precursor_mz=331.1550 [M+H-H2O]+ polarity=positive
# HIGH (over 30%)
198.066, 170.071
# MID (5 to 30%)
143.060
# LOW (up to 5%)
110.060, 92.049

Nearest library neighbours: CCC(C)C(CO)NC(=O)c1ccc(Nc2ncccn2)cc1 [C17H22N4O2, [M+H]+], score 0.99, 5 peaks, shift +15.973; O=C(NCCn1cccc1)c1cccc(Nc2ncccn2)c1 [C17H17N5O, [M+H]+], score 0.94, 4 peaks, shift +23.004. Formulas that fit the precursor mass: C16H25FO7 (-0.4 ppm), C20H20N4O2 (-1.0 ppm), C15H20F4N4O (+2.8 ppm); 31 CHNOPSFCl formulas within 5 ppm. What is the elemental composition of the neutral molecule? C20H20N4O2. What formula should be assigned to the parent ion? C20H19N4O+. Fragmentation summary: 198.066 C11H8N3O+; 170.071 C10H8N3+; 143.060 C9H7N2+. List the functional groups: amide; alcohol; aniline nitrogen; benzene ring; pyrimidine. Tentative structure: CC(NC(=O)c1ccc(Nc2ncccn2)cc1)C(O)c1ccccc1. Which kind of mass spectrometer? Orbitrap ID-X. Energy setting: 60% (normalized).
